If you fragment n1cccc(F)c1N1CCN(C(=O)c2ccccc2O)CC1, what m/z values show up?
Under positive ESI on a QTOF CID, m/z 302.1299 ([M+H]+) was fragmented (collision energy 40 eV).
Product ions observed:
(121.0292, 999), (139.0673, 907), (182.1090, 154), (93.0341, 105), (165.0827, 23)
CCS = 160.6
